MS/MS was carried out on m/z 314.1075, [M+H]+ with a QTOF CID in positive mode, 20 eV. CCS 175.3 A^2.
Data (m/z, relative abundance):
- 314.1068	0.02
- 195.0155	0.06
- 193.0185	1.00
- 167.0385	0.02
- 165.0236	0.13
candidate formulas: C15H15N5OS (+1.6 ppm), C9H18Cl2FN7 (+5.6 ppm), C11H15N5O6 (-6.4 ppm); 45 CHNOPSFCl formulas within 10 ppm
formula: C15H15N5OS
smiles: CCc1cccc(NC(=O)CSc2ncnc3nc[nH]c23)c1
name: N-(3-ethylphenyl)-2-(7H-purin-6-ylsulfanyl)acetamide
